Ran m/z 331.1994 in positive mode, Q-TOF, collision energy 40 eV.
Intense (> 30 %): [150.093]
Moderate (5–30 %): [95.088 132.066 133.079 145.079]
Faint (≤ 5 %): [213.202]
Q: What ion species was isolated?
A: [M+Na]+
Q: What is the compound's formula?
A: C17H28N2O3
Q: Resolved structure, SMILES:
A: CCc1noc(CC)c1CC(=O)N1CCCCC(COC)C1
